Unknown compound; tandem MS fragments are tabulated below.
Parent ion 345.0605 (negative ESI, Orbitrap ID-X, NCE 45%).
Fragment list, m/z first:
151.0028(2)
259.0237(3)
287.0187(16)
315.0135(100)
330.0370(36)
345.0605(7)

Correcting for [M-H]-, the parent compound comes out at 345.0605 + 1.0073 = 346.0678 Da.
62 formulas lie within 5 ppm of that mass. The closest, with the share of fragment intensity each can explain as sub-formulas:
C13H18F4O2S2 -1.9 ppm, 100%
C15H16F2O5S -2.5 ppm, 100%
C9H15F5O8 -2.7 ppm, 99%
C17H14O8 -3.2 ppm, 100%
Equal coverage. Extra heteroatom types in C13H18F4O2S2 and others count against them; C17H14O8 stands (-3.2 ppm, RDBE 11).
Explained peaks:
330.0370 C16H10O8-, loss of a methyl radical (CH3)
315.0135 C15H7O8-, loss of C2H6
287.0187 C14H7O7-, loss of C3H6O
Fragment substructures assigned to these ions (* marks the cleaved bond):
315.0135 *Oc1cc(-c2oc3cc(O)cc(O)c3c(=O)c2O)cc(O*)c1O
Which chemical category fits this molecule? Phenylpropanoids and polyketides > Flavonoids
The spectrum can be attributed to Syringetin, C17H14O8, COc1cc(-c2oc3cc(O)cc(O)c3c(=O)c2O)cc(OC)c1O.
